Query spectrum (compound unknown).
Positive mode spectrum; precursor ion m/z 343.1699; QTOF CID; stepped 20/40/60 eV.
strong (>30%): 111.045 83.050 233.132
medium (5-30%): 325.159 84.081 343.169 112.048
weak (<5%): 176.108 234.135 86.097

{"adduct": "[M+H]+", "formula": "C16H26N2O4S", "smiles": "O=S(=O)(NC1CCCC1)C1CCCN(Cc2ccc(CO)o2)C1"}
